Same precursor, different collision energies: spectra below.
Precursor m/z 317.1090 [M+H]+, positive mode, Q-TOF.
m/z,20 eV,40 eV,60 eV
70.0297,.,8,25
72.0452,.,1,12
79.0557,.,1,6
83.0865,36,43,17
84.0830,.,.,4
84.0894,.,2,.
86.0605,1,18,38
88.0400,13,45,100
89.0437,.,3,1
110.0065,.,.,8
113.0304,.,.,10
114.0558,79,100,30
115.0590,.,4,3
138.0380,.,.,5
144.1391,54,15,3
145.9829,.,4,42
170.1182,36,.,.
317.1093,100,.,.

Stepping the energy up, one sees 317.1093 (C14H22ClN2O2S+) lose its lead to 88.0400 (C3H6NO2+).
{"fragments": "170.1182 C9H16NO2+; 145.9829 C5H5ClNS+; 144.1391 C8H18NO+; 114.0558 C5H8NO2+; 88.0400 C3H6NO2+; 86.0605 C4H8NO+; 83.0865 C6H11+; 72.0452 C3H6NO+", "formula": "C14H21ClN2O2S", "smiles": "Cc1csc(Cl)c1NC(=O)N1CCOCC1CC(C)C"}
